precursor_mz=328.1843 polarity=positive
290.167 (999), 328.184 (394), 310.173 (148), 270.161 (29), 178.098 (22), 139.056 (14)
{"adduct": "[M+H]+", "neutral_mass": "327.1758", "formula": "C16H23F2N3O2", "fragments": "310.173 C16H22F2N3O+", "rdbe": "6", "smiles": "O=C(N1CCC(c2ccn[nH]2)CC1)C(F)(F)C1(O)CCCCC1", "instrument": "Bruker timsTOF Pro 2", "collision_energy": "20 eV"}
